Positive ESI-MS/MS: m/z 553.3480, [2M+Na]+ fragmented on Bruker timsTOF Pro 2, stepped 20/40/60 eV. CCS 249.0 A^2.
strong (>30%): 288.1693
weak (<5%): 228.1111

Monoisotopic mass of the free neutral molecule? 265.1790. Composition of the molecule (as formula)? C14H23N3O2. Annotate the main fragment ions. 288.1693 C14H23N3NaO2+. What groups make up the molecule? amide; pyrazole. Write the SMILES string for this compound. CCCOC1(CNC(=O)c2cc[nH]n2)CCCCC1.
